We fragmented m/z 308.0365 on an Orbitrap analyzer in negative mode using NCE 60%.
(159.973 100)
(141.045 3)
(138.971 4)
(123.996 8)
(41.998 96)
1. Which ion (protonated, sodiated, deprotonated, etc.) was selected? [M-H]-
2. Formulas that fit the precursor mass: C17H8FNO4 (+0.1 ppm), C14H13Cl2N3O (+0.7 ppm), C9H13Cl2F4N3 (+4.9 ppm); 39 CHNOPSFCl formulas within 5 ppm
3. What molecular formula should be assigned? C14H13Cl2N3O
4. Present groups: urea; benzene ring; pyridine; aryl chloride
5. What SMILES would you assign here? O=C(NCCc1ccncc1)Nc1ccc(Cl)c(Cl)c1
